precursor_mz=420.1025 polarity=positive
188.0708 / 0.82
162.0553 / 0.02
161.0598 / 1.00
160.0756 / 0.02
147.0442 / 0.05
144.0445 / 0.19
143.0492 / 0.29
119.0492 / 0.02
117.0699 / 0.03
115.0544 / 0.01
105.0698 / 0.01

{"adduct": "[M+H]+", "neutral_mass": "419.0951", "formula": "C19H18FN3O5S", "fragments": "188.0708 C11H10NO2+, 147.0442 C9H7O2+, 144.0445 C9H6NO+, 143.0492 C10H7O+", "groups": "amide, imide, aniline nitrogen, sulfonamide, benzene ring, aryl fluoride", "smiles": "c1cc2c(cc1C)C(=O)N(C(C)C(=O)Nc1ccc(F)c(NS(C)(=O)=O)c1)C2=O", "instrument": "Orbitrap ID-X", "collision_energy": "NCE 60"}
